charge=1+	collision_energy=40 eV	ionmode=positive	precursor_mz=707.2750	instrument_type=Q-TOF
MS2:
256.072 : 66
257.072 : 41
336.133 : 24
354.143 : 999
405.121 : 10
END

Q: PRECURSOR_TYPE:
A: [2M+H]+
Q: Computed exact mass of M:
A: 353.1351
Q: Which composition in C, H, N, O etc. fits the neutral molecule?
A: C17H18F3N3O2
Q: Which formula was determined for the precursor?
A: C34H37F6N6O4+
